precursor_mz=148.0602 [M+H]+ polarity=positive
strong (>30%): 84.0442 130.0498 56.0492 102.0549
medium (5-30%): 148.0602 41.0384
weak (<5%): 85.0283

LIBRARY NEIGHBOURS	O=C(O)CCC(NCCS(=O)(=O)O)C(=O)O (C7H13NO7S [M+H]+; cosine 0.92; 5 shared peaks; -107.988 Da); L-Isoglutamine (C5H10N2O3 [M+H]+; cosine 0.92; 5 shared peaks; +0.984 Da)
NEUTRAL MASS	147.0532
FORMULA	C5H9NO4
PRECURSOR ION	C5H10NO4+
FRAGMENTS	130.0498 C5H8NO3+; 102.0549 C4H8NO2+; 84.0442 C4H6NO+; 56.0492 C3H6N+; 41.0384 C3H5+
NEUTRAL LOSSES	H2O (water) to 130.0498, CH2O2 (formic acid (or H2O + CO)) to 102.0549
CLASS	Amino acids, peptides, and analogues
NP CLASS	Amino acids and Peptides; Small peptides
SMILES	C(=O)(O)C(N)CCC(=O)O
NAME	L-glutamic acid
INSTRUMENT	Orbitrap ID-X
COLLISION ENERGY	stepped or merged NCE 15/20/60
